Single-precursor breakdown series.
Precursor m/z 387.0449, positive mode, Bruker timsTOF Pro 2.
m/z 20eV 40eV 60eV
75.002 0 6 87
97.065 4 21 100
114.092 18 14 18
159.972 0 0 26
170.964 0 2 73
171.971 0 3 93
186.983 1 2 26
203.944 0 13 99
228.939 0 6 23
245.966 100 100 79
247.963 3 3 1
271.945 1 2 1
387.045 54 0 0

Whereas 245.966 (C8H6Cl2N3S+) is the most intense fragment under gentle conditions, 97.065 (C6H9O+) prevails under harsh ones.
Adduct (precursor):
[M+H]+
Q: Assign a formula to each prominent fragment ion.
245.966 C8H6Cl2N3S+; 228.939 C8H3Cl2N2S+; 114.092 C6H12NO+; 97.065 C6H9O+
Predicted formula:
C15H16Cl2N4O2S
Suggested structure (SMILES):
NC(C(=O)Nc1nnc(-c2c(Cl)cccc2Cl)s1)C1CCOCC1
